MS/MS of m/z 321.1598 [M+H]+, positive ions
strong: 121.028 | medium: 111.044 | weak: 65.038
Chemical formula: C20H20N2O2
Which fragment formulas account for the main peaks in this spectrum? 121.028 C7H5O2+
Compound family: Quinolines and derivatives
Best-matching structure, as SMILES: CC(C)Oc1ccc(C(=O)Nc2cccc3ccc(C)nc23)cc1
Instrument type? Orbitrap ID-X
CE: NCE 60%
